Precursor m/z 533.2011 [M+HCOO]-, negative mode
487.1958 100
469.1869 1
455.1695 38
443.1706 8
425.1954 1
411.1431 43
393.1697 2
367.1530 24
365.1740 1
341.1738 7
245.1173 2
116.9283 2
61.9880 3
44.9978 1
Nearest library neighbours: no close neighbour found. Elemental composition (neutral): C26H32O9. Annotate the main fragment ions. 487.1958 C26H31O9-, 455.1695 C25H27O8-, 443.1706 C24H27O8-, 411.1431 C23H23O7-, 367.1530 C22H23O5-, 341.1738 C21H25O4-. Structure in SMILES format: C=C1CC2C3(C)C(=C(O)C(=O)C2(C)C2(C(=O)OC)C(=O)C(C)OC(=O)C12C)C(C)(C)C(=O)CC3O. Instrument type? Orbitrap ID-X. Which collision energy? NCE 20%.
